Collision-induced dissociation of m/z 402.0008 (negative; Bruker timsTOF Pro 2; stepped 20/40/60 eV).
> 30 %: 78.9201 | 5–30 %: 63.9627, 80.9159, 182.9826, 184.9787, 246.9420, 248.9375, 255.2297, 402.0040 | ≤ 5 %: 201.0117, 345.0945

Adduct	[M-H]-
Formula	C15H18BrNO5S
Precursor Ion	C15H17BrNO5S-
Fragments	246.9420 C8H8BrO2S-; 201.0117 C7H7NO4S-; 78.9201 Br-; 63.9627 O2S-
Diagnostic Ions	78.9201 = bromide
Groups	ester, amide, sulfone, methoxy, benzene ring, aryl bromide
Smiles	COC(=O)C(NC(=O)CS(=O)(=O)Cc1cccc(Br)c1)C1CC1
